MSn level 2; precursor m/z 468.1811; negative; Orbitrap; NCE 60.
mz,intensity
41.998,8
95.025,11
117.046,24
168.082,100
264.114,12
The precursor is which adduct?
[M+Cl]-
Deduce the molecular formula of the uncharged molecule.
C24H27N5O3
Interpreted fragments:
264.114 C16H14N3O-; 168.082 C12H10N-; 41.998 CNO-
Compound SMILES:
O=C(CCCCCCNC(=O)c1cnc(N(c2ccccc2)c2ccccc2)nc1)NO
